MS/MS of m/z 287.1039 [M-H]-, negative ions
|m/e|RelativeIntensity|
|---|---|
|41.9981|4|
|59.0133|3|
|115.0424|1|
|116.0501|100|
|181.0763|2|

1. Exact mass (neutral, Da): 288.1110
2. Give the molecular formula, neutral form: C15H16N2O4
3. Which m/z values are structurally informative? 59.0133 = acetate or sugar cross-ring ion; 41.9981 = cyanate
4. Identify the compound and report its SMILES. O=C(O)CC1CN(C(=O)c2cc3ccccc3[nH]2)CCO1
5. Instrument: Orbitrap ID-X
6. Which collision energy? 60% (normalized)
